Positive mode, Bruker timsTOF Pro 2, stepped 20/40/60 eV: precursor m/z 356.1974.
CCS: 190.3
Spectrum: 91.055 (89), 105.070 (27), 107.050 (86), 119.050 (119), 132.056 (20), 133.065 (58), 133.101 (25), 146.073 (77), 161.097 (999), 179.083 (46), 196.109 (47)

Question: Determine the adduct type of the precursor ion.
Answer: [M+H]+
Question: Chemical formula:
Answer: C20H25N3O3
Question: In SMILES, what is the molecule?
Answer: CC1(C)CC(NC(=O)c2c[nH]nc2C2CCOCC2)c2ccccc2O1
Question: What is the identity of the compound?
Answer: N-(2,2-dimethyl-3,4-dihydro-2H-1-benzopyran-4-yl)-3-(oxan-4-yl)-1H-pyrazole-4-carboxamide
